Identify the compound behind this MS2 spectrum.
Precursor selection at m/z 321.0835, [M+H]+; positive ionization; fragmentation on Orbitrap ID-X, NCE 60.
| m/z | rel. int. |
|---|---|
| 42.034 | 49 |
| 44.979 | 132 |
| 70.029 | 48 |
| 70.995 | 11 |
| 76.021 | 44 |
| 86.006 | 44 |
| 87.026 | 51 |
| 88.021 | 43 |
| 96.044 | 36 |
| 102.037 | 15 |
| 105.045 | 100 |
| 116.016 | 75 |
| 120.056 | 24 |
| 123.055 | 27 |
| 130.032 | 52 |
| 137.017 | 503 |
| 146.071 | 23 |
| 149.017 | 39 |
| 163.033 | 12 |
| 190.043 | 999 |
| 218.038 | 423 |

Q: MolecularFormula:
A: C14H16N4OS2
Q: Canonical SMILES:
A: Cc1nc(Nc2ccccn2)sc1C(=O)N1CCSCC1
Q: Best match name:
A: N-[4-METHYL-5-(THIOMORPHOLINE-4-CARBONYL)-1,3-THIAZOL-2-YL]PYRIDIN-2-AMINE
